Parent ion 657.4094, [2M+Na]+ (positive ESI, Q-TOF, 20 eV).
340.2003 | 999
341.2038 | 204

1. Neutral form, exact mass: 317.2103
2. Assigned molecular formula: C18H27N3O2
